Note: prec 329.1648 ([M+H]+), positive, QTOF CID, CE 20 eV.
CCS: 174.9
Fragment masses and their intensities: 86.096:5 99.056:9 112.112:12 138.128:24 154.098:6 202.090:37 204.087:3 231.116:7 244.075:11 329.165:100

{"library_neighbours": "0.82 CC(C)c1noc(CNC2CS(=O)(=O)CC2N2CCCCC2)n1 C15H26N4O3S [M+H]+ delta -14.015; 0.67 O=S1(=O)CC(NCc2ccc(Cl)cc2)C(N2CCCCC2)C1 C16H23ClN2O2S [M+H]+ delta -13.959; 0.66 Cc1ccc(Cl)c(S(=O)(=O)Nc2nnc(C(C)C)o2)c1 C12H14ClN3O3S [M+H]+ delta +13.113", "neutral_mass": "328.1569", "candidate_formulas": "C14H24N4O3S (+1.9 ppm), C13H27Cl2FN4 (-6.6 ppm), C16H22F2N2O3 (-7.1 ppm); 42 CHNOPSFCl formulas within 10 ppm", "formula": "C14H24N4O3S", "fragments": "244.075 C9H14N3O3S+; 231.116 C10H19N2O2S+; 202.090 C9H16NO2S+; 154.098 C7H12N3O+; 138.128 C9H16N+; 112.112 C7H14N+; 99.056 C4H7N2O+; 86.096 C5H12N+", "smiles": "CCc1noc(CNC2CS(=O)(=O)CC2N2CCCCC2)n1", "name": "3-{[(3-ethyl-1,2,4-oxadiazol-5-yl)methyl]amino}-4-(piperidin-1-yl)-1lambda6-thiolane-1,1-dione"}
